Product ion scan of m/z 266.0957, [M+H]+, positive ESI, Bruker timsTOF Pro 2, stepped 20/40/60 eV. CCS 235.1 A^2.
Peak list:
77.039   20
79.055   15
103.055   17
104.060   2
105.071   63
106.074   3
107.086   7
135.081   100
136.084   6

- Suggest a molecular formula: C12H15N3O2S
- Identify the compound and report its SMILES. COc1ccc(C)cc1Cn1cnnc1S(C)=O
